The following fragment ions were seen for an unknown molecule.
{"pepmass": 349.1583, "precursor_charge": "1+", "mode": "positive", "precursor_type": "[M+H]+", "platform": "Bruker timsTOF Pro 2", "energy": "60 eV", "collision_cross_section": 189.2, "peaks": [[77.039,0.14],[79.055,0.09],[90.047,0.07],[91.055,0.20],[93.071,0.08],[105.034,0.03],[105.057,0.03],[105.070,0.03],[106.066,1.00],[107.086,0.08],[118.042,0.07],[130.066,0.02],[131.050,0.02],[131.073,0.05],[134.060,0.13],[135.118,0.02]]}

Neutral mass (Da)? 348.1508. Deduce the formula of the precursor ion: C18H25N2O3S+. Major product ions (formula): 134.060 C8H8NO+, 106.066 C7H8N+, 91.055 C7H7+, 79.055 C6H7+, 77.039 C6H5+. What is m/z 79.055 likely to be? C6H7+. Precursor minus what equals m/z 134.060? C10H17NO2S. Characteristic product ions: 105.034 = benzoyl; 91.055 = benzyl/tropylium; 77.039 = phenyl. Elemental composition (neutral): C18H24N2O3S. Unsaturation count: 8. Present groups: amide, sulfonamide, benzene ring. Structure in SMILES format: CC1(C)C2CCC13CS(=O)(=O)N(Cc1ccc(C(N)=O)cc1)C3C2. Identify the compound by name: 4-{[(1S,5R,7R)-10,10-dimethyl-3,3-dioxo-3lambda6-thia-4-azatricyclo[5.2.1.0,1,5]decan-4-yl]methyl}benzamide.
